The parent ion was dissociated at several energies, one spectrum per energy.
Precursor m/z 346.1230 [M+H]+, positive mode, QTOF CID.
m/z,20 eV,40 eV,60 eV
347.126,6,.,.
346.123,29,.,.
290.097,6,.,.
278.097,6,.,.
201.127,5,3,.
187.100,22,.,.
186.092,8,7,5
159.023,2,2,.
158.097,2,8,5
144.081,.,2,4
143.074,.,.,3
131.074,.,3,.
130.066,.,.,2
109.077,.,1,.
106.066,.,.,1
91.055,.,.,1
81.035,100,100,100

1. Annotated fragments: 187.100 C12H13NO+; 81.035 C5H5O+
2. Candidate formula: C17H19N3O3S
3. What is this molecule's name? N-[(furan-2-yl)methyl]-1,2-dimethyl-N-(4-methylphenyl)-1H-imidazole-4-sulfonamide
4. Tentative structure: Cc1ccc(N(Cc2ccco2)S(=O)(=O)c2cn(C)c(C)n2)cc1
